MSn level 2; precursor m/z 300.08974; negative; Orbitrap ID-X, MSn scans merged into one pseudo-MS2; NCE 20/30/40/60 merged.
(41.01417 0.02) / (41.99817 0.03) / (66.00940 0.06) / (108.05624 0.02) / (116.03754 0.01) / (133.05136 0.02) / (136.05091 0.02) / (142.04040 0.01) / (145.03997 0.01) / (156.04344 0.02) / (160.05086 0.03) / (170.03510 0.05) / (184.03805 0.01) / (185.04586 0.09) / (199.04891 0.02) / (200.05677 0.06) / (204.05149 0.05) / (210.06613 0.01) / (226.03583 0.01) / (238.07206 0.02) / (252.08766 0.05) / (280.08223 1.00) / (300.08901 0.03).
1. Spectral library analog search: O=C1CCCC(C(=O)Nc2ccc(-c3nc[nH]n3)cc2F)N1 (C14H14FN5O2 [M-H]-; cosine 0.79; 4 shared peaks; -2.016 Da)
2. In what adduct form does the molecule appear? [M-H]-
3. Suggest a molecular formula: C14H12FN5O2
4. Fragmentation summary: 280.08223 C14H10N5O2-; 252.08766 C13H10N5O-; 204.05149 C8H6N5O2-; 41.99817 CNO-
5. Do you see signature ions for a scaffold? 41.99817 = cyanate
6. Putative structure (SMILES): Cc1nc2nc(NC(=O)c3ccccc3F)[nH]n2c(=O)c1C
